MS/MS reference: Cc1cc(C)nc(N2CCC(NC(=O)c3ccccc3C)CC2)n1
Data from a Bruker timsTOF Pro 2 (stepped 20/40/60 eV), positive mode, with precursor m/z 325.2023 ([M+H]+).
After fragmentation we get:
91.0549:628 107.0610:67 119.0498:999 136.0874:304 162.1031:125 190.1343:254 325.2033:860
